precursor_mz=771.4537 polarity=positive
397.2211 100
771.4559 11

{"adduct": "[2M+Na]+", "neutral_mass": "374.2318", "formula": "C20H30N4O3", "fragments": "397.2211 C20H30N4NaO3+", "instrument": "Bruker timsTOF Pro 2", "collision_energy": "20 eV", "ccs": "283.1"}
